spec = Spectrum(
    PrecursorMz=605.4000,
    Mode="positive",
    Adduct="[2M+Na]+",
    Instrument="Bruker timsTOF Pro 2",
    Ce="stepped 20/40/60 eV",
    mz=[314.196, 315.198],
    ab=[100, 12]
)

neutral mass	291.2059
formula	C15H25N5O
precursor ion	C30H50N10NaO2+
